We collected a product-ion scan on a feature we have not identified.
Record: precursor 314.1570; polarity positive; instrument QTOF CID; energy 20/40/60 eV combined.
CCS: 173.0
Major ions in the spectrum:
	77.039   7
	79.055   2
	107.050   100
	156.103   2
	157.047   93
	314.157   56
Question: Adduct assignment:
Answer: [M+H]+
Question: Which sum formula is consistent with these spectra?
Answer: C16H21F2NO3
Question: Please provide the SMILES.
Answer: FC(F)Oc1ccc(CN2CCOC3(CCOCC3)C2)cc1
